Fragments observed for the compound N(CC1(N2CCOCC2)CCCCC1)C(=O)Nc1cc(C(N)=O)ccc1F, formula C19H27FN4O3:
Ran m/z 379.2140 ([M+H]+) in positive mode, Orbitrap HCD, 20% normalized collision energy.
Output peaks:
weak, 0-5%: 210.0670 [C9H9FN3O2+]; 199.1804 [C11H23N2O+]; 275.1190 [C15H16FN2O2+]
medium, 5-30%: 112.1118 [C7H14N+]; 198.0670 [C8H9FN3O2+]
strong, 30-100%: 292.1456 [C15H19FN3O2+]; 379.2135 [C19H28FN4O3+]; 88.0755 [C4H10NO+]
